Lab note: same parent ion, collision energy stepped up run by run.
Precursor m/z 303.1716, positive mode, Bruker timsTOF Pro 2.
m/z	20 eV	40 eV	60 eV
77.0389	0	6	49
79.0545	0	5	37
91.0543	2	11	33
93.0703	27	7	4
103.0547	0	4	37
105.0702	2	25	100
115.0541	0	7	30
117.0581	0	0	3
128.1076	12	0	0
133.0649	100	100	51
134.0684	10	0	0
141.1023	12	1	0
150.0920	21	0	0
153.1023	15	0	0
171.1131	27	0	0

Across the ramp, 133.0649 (C9H9O+) is the base peak at the low end and 105.0702 (C8H9+) at the high end.
What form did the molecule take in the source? [M+H]+
Fragment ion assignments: 171.1131 C8H15N2O2+, 153.1023 C8H13N2O+, 150.0920 C9H12NO+, 141.1023 C7H13N2O+, 133.0649 C9H9O+, 128.1076 C7H14NO+, 115.0541 C9H7+, 105.0702 C8H9+
Give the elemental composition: C17H22N2O3
Structure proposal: O=C(NCCC1=CCOCC1)NC1c2ccccc2CC1O
